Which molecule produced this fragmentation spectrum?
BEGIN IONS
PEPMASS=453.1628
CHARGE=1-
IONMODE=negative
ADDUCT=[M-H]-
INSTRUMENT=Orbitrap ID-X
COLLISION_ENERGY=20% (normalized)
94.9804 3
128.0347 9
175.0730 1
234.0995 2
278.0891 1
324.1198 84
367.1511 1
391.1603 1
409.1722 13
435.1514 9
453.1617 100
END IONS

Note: [M-H]- assumed; M = 453.1628 + 1.0073 = 454.1701 Da.
Elemental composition C20H22N8O5 (-2.7 ppm, RDBE 14), picked from 128 formulas within 5 ppm.
Peak-by-peak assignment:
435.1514 C20H19N8O4-, loss of water (H2O)
409.1722 C19H21N8O3-, loss of carbon dioxide (CO2)
128.0347 C5H6NO3-, loss of C15H15N7O2
Identification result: methotrexate (C20H22N8O5) with SMILES CN(Cc1cnc2nc(N)nc(N)c2n1)c1ccc(C(=O)NC(CCC(=O)O)C(=O)O)cc1.
